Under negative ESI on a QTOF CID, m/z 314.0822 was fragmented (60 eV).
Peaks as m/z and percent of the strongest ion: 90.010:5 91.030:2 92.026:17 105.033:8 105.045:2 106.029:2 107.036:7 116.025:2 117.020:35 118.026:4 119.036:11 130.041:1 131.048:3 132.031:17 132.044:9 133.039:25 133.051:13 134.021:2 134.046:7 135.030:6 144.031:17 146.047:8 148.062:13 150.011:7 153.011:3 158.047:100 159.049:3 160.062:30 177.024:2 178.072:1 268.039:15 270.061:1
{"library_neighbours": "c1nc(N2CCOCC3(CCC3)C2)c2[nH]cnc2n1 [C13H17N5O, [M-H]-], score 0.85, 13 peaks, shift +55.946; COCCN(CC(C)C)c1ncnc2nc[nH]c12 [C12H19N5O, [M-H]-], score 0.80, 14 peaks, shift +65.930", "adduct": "[M-H]-", "candidate_formulas": "C15H14ClN5O (+2.5 ppm), C14H14N5O2P (+3.1 ppm), C9H15F6NO4 (-3.3 ppm), C11H20Cl2FN3O2 (-6.9 ppm), C12H14FN3O6 (+8.9 ppm); 55 CHNOPSFCl formulas within 10 ppm", "formula": "C15H14ClN5O", "precursor_ion": "C15H13ClN5O-", "fragments": "268.039 C13H7ClN5-, 160.062 C7H6N5-, 158.047 C7H4N5-, 148.062 C6H6N5-, 144.031 C6H2N5-, 133.051 C6H5N4-, 132.031 C5H2N5-, 117.020 C5HN4-", "name": "2-(4-chlorophenyl)-4-{1H-pyrazolo[3,4-d]pyrimidin-4-yl}morpholine", "smiles": "c12ncnc(N3CCOC(c4ccc(Cl)cc4)C3)c1cn[nH]2"}
